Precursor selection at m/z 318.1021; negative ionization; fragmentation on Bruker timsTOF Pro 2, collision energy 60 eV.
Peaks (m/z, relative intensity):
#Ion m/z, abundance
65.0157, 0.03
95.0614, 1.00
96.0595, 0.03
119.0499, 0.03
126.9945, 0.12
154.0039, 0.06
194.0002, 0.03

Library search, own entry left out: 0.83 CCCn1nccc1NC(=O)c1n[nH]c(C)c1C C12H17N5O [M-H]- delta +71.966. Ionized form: [M-H]-. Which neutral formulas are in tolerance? C16H18ClN3O2 (+1.9 ppm), C14H17N5O2S (-2.9 ppm), C17H21NOS2 (+9.2 ppm); 54 CHNOPSFCl formulas within 10 ppm. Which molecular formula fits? C16H18ClN3O2. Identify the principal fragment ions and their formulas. 126.9945 C6H4ClO-, 119.0499 C8H7O-, 95.0614 C5H7N2-. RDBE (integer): 9. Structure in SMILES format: Cc1cc(CC(=O)NC2CCCOc3cc(Cl)ccc32)n[nH]1. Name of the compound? N-(8-chloro-2,3,4,5-tetrahydro-1-benzoxepin-5-yl)-2-(5-methyl-1H-pyrazol-3-yl)acetamide.
